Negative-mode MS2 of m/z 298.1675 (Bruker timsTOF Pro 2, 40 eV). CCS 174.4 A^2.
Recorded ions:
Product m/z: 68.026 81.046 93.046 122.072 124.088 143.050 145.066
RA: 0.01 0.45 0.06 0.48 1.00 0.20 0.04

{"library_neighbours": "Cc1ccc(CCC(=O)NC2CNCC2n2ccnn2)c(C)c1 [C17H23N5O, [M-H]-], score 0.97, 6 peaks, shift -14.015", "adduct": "[M-H]-", "neutral_mass": "299.1746", "formula": "C16H21N5O", "fragments": "124.088 C6H10N3-; 122.072 C6H8N3-; 81.046 C4H5N2-", "groups": "amide, secondary amine, benzene ring, pyrrolidine", "smiles": "Cc1ccccc1CCC(=O)NC1CNCC1n1ccnn1"}
